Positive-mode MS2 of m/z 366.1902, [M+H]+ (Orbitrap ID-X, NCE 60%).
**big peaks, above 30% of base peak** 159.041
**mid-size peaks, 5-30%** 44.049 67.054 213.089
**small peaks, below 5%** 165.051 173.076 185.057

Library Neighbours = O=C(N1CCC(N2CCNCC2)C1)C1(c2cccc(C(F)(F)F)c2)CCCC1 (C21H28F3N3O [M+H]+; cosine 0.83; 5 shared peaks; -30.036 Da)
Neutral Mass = 365.1827
Formula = C18H22F3N5
Groups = secondary amine; benzene ring; trifluoromethyl
Smiles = CC(NC1CCCC1c1cccc(C(F)(F)F)c1)c1nnnn1C1CC1
